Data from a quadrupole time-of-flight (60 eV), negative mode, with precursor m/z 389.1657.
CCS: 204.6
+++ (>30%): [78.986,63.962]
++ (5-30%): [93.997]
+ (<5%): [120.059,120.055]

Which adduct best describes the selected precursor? [M-H]-
Top-ranked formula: C19H26N4O3S
What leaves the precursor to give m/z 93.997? C18H21N3O
Structure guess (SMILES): CC(C)c1ccc(CNC(=O)C2c3cnn(C)c3CCN2S(C)(=O)=O)cc1
